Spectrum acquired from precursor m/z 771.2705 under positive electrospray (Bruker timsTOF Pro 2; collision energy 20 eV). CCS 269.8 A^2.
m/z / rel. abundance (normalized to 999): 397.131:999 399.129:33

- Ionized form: [2M+Na]+
- Give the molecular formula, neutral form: C18H22N4O3S
